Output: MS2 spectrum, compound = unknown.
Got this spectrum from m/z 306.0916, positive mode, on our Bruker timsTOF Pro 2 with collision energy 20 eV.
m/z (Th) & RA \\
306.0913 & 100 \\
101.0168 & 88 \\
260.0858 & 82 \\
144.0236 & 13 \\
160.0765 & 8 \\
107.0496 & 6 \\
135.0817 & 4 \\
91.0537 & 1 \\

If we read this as [M+H]+, the neutral should be 306.0916 - 1.0073 = 305.0843 Da.
Of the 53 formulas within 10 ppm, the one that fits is C14H15N3O3S (+3.0 ppm, RDBE 9).
Sub-formulas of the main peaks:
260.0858 C13H14N3OS+, loss of formic acid (or H2O + CO) (CH2O2)
160.0765 C10H10NO+, loss of C4H6N2O2S
144.0236 C4H6N3OS+, loss of C10H10O2
135.0817 C9H11O+, loss of C5H5N3O2S
107.0496 C7H7O+, loss of C7H9N3O2S
101.0168 C3H5N2S+, loss of C11H11NO3
The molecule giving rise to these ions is CCC(NC(=O)c1snnc1C)(C(=O)O)c1ccccc1 (C14H15N3O3S).
Configuration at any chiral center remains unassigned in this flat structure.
